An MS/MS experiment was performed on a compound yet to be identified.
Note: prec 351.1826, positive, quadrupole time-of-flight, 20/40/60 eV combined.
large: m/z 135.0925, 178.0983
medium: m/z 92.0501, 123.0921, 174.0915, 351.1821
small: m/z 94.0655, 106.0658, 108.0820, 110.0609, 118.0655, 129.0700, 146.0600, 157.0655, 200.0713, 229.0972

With [M+H]+ as the ion type, we get M = 351.1826 - 1.0073 = 350.1753.
Mass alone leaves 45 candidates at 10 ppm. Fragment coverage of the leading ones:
C17H23FN4O3 -0.3 ppm, 100%
C18H27N2O3P -1.7 ppm, 100%
C20H22N4O2 +3.0 ppm, 100%
C17H26N4O2S -6.6 ppm, 100%
Rather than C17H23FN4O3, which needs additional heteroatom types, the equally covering C20H22N4O2 is selected (+3.0 ppm, RDBE 12).
Consistent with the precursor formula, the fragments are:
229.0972 C13H13N2O2+, loss of C7H10N2
174.0915 C11H12NO+, loss of C9H11N3O
135.0925 C8H11N2+, loss of C12H12N2O2
123.0921 C7H11N2+, loss of C13H12N2O2
92.0501 C6H6N+, loss of C14H17N3O2
Putative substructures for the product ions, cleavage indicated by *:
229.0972 *C(=O)CC(*)CNCc1ccc(OC)c(C#N)c1
123.0921 *C(c1ccncc1)N(*)C
92.0501 *C(*)c1ccncc1
Pretty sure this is 2-methoxy-5-[({[(2R,3S)-1-methyl-5-oxo-2-(pyridin-4-yl)pyrrolidin-3-yl]methyl}amino)methyl]benzonitrile, C20H22N4O2, SMILES COc1ccc(CNCC2CC(=O)N(C)C2c2ccncc2)cc1C#N.
